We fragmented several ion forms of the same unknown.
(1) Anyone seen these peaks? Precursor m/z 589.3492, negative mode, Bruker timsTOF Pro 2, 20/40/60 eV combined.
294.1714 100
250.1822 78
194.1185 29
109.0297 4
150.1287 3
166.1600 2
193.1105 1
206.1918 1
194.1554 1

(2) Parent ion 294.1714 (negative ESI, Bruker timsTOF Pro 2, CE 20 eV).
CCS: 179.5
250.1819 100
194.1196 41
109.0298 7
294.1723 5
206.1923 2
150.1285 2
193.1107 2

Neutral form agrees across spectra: 295.1782 from 589.3492 as [2M-H]-, 295.1787 from 294.1714 as [M-H]-.
Question: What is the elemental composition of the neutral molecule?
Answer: C16H25NO4
Question: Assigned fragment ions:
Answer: from the [2M-H]- precursor, 294.1714 C16H24NO4-; 250.1822 C15H24NO2-; 194.1185 C11H16NO2-; 109.0297 C6H5O2-
Question: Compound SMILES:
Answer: Cc1cc(C(=O)N(CC(C)C)CC(C)(C)C)oc1C(=O)O
